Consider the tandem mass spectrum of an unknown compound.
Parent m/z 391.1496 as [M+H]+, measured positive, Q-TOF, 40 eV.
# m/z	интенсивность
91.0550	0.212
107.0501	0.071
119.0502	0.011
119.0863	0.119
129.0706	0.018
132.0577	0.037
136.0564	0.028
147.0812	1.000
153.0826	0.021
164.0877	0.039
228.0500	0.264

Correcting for [M+H]+, the parent compound comes out at 391.1496 - 1.0073 = 390.1423 Da.
Neutral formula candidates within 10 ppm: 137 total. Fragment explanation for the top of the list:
C20H21ClF2N4 +0.1 ppm, 100%
C15H18F4N6O2 -1.1 ppm, 100%
C20H23FN2O3S +2.5 ppm, 100%
Tie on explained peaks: C20H23FN2O3S vs C20H21ClF2N4. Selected C20H23FN2O3S at +2.5 ppm, RDBE 10.
Consistent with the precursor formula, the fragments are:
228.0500 C10H11FNO2S+, loss of C10H13NO
164.0877 C10H11FN+, loss of C10H13NO3S
Possible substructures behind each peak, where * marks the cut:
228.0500 *Cc1ccc(N2CCCS2(=O)=O)c(F)c1
The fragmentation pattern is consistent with c12ccccc1OCCCC2NCc1ccc(N2CCCS2(=O)=O)c(F)c1, formula C20H23FN2O3S.
